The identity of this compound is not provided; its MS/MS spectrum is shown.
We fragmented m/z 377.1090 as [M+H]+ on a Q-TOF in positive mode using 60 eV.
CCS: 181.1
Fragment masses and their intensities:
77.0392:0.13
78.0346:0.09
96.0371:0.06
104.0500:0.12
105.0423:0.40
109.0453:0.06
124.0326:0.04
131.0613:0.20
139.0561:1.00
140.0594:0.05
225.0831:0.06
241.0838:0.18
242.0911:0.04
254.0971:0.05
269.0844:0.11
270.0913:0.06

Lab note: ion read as [M+H]+, so M = 377.1090 - 1.0073 = 376.1017 Da.
Mass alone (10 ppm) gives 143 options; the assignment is C17H17FN4O3S, error +3.1 ppm, RDBE 11.
Peak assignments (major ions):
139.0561 C8H8FO+, loss of C9H10N4O2S
109.0453 C7H6F+, loss of C10H12N4O3S; fluorobenzyl
96.0371 C6H5F+, loss of C11H13N4O3S
The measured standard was 2-{4-ethyl-5-[(3-fluoro-4-methoxyphenyl)methanesulfonyl]-4H-1,2,4-triazol-3-yl}pyridine (C17H17FN4O3S), SMILES CCn1c(-c2ccccn2)nnc1S(=O)(=O)Cc1ccc(OC)c(F)c1.
